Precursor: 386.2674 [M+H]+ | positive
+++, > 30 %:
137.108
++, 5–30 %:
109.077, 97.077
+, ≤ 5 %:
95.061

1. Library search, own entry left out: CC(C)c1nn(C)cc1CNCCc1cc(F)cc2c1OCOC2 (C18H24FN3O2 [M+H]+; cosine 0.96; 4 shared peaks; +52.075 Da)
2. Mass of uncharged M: 385.2590
3. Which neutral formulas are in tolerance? C20H31N7O (+2.9 ppm), C12H35N9O3S (+4.6 ppm), C22H40ClNS (+8.1 ppm), C20H36FN3OS (+9.9 ppm); 26 CHNOPSFCl formulas within 10 ppm
4. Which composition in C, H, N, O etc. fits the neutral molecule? C20H31N7O
5. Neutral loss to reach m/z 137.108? C12H19N5O
6. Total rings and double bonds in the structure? 9
7. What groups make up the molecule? amide, primary amine, pyrrolidine, pyrazole, pyrimidine
8. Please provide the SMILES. Cc1nc(C(=O)N(C)Cc2cn(C)nc2C(C)C)nc(N2CCC(N)C2)c1C
9. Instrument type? Bruker timsTOF Pro 2
10. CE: 40 eV
11. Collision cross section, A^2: 197.8
